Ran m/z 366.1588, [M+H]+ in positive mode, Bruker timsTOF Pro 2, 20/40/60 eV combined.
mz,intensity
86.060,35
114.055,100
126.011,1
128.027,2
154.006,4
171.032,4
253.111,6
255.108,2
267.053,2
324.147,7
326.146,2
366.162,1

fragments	324.147 C16H23ClN3O2+, 253.111 C13H18ClN2O+, 171.032 C7H8ClN2O+, 114.055 C5H8NO2+, 86.060 C4H8NO+
neutral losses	C2H2O (ketene) to 324.147
formula	C18H24ClN3O3
smiles	CC(=O)N(C)CC(=O)Nc1ccc(Cl)c(C(=O)NC2CCCCC2)c1
